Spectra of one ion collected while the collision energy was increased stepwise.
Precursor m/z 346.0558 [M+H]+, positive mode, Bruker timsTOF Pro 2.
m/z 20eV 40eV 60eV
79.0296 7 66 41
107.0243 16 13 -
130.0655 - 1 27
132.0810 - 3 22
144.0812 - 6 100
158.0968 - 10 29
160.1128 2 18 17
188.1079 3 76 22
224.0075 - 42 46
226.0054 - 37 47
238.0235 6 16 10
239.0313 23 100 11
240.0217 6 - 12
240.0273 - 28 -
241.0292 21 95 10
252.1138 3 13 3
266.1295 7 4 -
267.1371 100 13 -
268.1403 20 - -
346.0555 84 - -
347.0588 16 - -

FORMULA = C16H16BrN3O
SMILES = CCc1cc(Br)cc2c1N(C(=O)c1cnccn1)CCC2
